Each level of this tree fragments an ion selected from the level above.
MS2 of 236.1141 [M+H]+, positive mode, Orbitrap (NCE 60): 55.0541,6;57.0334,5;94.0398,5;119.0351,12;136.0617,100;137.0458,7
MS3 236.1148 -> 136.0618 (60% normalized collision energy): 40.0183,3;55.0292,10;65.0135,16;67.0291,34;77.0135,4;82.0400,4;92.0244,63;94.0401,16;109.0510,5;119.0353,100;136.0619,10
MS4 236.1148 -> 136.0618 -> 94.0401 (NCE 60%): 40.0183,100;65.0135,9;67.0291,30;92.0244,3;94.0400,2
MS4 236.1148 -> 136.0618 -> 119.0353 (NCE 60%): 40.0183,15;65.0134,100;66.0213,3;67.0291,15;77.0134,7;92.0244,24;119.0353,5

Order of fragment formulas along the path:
C10H14N5O2+ -(C5H8O2)-> C5H6N5+ -(CH2N2)-> C4H4N3+
C10H14N5O2+ -(C5H8O2)-> C5H6N5+ -(H3N)-> C5H3N4+
Give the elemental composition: C10H13N5O2. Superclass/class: Purine 2,3-dideoxyribonucleosides. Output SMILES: O1C(CO)CCC1n1cnc2c(N)ncnc21. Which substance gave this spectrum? 2',3'-Dideoxyadenosine.
